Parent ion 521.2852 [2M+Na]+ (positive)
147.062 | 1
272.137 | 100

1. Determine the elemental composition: C13H19N3O2
2. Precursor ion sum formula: C26H38N6NaO4+
3. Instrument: Bruker timsTOF Pro 2
4. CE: 40 eV
5. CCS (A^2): 222.8
